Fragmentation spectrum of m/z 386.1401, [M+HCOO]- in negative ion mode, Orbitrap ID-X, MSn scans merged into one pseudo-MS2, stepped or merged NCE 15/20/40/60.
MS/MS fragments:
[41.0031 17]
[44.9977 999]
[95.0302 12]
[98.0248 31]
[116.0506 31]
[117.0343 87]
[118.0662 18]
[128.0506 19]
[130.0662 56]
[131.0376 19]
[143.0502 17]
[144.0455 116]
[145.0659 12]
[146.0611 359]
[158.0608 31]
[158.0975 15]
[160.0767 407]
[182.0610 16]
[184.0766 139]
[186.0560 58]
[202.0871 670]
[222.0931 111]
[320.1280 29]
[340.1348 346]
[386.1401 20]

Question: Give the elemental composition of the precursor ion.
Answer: C21H21FNO5-
Question: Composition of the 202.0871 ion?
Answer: C12H12NO2-
Question: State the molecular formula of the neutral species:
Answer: C20H20FNO3
Question: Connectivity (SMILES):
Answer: c1ccc2oc(C(C)(O)CNC(=O)CCc3ccccc3F)cc2c1
